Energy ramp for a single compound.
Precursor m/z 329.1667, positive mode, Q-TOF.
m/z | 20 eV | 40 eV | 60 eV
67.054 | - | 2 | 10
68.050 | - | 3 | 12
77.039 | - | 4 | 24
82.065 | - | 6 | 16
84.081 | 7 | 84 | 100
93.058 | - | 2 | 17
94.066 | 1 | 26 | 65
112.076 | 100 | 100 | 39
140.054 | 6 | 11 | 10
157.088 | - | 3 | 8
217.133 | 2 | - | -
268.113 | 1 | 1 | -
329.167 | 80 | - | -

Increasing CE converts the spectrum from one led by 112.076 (C6H10NO+) to one led by 84.081 (C5H10N+).
Precursor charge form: [M+H]+
Which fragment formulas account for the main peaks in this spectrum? 112.076 C6H10NO+, 94.066 C6H8N+, 84.081 C5H10N+, 82.065 C5H8N+, 77.039 C6H5+, 68.050 C4H6N+
Best-fit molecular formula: C19H21FN2O2
Structure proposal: C(=O)(Nc1cccc(COc2cccc(F)c2)c1)C1CCNCC1
